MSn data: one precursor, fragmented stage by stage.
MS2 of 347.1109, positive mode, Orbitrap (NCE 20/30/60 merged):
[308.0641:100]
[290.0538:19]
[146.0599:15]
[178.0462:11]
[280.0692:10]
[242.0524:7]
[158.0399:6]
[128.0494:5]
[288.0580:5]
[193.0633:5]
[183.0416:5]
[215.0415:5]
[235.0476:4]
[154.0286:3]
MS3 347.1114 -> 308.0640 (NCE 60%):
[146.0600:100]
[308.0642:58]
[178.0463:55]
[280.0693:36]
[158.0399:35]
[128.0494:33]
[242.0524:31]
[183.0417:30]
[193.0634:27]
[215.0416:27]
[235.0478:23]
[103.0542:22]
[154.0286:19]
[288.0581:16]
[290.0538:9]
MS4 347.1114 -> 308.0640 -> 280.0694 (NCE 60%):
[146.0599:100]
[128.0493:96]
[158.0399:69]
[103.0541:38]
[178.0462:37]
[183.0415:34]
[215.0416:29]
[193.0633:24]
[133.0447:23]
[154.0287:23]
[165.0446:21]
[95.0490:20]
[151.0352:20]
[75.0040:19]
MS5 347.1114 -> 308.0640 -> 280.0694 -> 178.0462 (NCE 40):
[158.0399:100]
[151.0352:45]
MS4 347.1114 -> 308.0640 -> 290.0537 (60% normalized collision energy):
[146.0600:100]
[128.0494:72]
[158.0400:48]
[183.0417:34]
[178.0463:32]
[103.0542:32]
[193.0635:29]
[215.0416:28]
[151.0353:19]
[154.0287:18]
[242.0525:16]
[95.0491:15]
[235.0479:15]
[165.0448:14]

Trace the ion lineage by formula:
C17H14F3N4O+ -(FH6N)-> C17H8F2N3O+ -(CO)-> C16H8F2N3+
C17H14F3N4O+ -(FH6N)-> C17H8F2N3O+ -(H2O)-> C17H6F2N3+
Adduct:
[M+H]+
Neutral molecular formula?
C17H13F3N4O
Q: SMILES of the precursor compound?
c1(C(F)(F)F)cc(-c2ccccc2)nc2c(C(=O)NCC=C)cnn12
